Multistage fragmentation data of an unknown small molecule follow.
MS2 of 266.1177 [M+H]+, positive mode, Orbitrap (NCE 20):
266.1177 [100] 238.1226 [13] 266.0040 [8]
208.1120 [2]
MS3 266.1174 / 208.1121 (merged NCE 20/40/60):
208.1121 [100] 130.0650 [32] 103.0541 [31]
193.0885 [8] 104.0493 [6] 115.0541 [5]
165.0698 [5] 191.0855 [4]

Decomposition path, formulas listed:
C17H16NO2+, minus C2H2O2 gives C15H14N+
Q: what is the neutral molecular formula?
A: C17H15NO2
Q: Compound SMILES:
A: c1ccc(C(=NC2COC(=O)C2)c2ccccc2)cc1
